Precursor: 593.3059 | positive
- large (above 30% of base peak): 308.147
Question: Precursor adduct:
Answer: [2M+Na]+
Question: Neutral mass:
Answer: 285.1576
Question: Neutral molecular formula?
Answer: C14H23NO5
Question: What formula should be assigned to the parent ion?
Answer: C28H46N2NaO10+
Question: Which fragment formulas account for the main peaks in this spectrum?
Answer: 308.147 C14H23NNaO5+
Question: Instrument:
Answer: Bruker timsTOF Pro 2
Question: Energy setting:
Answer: 60 eV
Question: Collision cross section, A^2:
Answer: 228.5
